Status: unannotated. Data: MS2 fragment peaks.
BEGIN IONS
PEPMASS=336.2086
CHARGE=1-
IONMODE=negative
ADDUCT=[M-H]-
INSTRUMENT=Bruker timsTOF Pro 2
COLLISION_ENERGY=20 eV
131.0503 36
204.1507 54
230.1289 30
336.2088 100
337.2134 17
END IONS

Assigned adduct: [M-H]-. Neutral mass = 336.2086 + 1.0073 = 337.2159 Da.
formula_candidates=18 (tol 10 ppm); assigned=C21H27N3O; error=+1.4 ppm; rdbe=10
Explaining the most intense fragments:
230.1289 C13H16N3O-, loss of C8H10
204.1507 C12H18N3-, loss of C9H8O
131.0503 C9H7O-, loss of C12H19N3
Here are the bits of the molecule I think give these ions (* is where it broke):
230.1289 *C(=O)Nc1ccccc1NC1CCN(C)CC1
204.1507 *Nc1ccccc1NC1CCN(C)CC1
131.0503 *C(=O)Cc1ccc(C)cc1
What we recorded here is 2-(4-methylphenyl)-N-{2-[(1-methylpiperidin-4-yl)amino]phenyl}acetamide, with formula C21H27N3O and SMILES Cc1ccc(CC(=O)Nc2ccccc2NC2CCN(C)CC2)cc1.
